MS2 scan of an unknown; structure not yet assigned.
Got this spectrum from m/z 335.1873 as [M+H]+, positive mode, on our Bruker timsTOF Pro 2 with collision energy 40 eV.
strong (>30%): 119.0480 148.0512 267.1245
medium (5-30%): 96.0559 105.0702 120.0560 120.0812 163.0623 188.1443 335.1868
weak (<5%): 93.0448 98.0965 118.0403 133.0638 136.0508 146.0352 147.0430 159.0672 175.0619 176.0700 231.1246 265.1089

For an [M+H]+ ion, the uncharged species has mass 335.1873 - 1.0073 = 334.1800 Da.
Formula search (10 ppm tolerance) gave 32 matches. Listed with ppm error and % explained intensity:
C12H24ClFN8 +1.1 ppm, 90%
C17H23FN4O2 -1.4 ppm, 79%
C20H22N4O +2.0 ppm, 100%
C10H20F2N10O +3.2 ppm, 62%
C17H26N4OS -8.1 ppm, 79%
Most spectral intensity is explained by C20H22N4O; it sits at +2.0 ppm with RDBE 12.
Annotated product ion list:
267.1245 C15H15N4O+, loss of C5H8
188.1443 C13H18N+, loss of C7H5N3O
176.0700 C8H8N4O+, loss of C12H15
163.0623 C7H7N4O+, loss of C13H16
148.0512 C7H6N3O+, loss of C13H17N
120.0812 C8H10N+, loss of C12H13N3O
120.0560 C6H6N3+, loss of C14H17NO
119.0480 C8H7O+, loss of C12H16N4
105.0702 C8H9+, loss of C12H14N4O
Give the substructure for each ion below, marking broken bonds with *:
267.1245 *N(CCc1ccccc1)C(=O)c1ccc2nncn2c1
188.1443 *N(CCc1ccccc1)C1CCCC1
176.0700 *CN(*)C(=O)c1ccc2nncn2c1
163.0623 *N(*)C(=O)c1ccc2nncn2c1
Assigned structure O=C(c1ccc2nncn2c1)N(CCc1ccccc1)C1CCCC1; molecular formula C20H22N4O.
